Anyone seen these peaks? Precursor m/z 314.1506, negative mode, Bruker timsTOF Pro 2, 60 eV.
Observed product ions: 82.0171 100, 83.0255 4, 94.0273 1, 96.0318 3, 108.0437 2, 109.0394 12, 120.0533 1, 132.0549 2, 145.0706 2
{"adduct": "[M-H]-", "neutral_mass": "315.1583", "precursor_ion": "C17H20N3O3-", "fragments": "109.0394 C5H5N2O-, 83.0255 C3H3N2O-, 82.0171 C3H2N2O-", "formula": "C17H21N3O3", "rdbe": "9", "groups": "amide, benzene ring, pyrazole", "smiles": "Cc1ccc(C)c(CC(=O)NC2COCC2Oc2cn[nH]c2)c1"}
